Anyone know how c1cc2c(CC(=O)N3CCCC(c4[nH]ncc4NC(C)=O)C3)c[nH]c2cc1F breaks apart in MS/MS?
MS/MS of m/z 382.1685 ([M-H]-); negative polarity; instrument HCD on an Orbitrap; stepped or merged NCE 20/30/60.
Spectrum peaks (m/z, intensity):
| mz | Relative intensity | Ion |
| ---: | ---: | ---: |
| 382.1676 | 399 | C20H21FN5O2- |
| 207.1244 | 999 | C10H15N4O- |
| 174.0353 | 608 |  |
| 165.1138 | 95 | C8H13N4- |
| 164.0511 | 258 |  |
| 163.0540 | 39 |  |
| 150.0666 | 55 | C7H8N3O- |
| 146.0405 | 64 | C9H5FN- |
| 138.0667 | 199 | C6H8N3O- |
| 96.0562 | 36 | C4H6N3- |
